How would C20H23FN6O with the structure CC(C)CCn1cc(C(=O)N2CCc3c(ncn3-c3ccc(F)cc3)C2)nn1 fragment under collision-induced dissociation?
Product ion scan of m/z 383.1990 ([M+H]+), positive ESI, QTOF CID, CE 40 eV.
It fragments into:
Intense [over 30%]: 189.083 [C11H10FN2+], 201.083 [C12H10FN2+], 216.094 [C12H11FN3+], 244.089 [C13H11FN3O+]
Moderate [5 to 30%]: 122.097, 140.108, 166.098 [C8H12N3O+], 174.073 [C11H9FN+], 213.080, 218.110 [C12H13FN3+], 225.083, 228.094 [C13H11FN3+]
Faint [up to 5%]: 80.050, 147.059, 149.071 [C8H9N2O+], 200.076 [C12H9FN2+]
CCS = 204.3
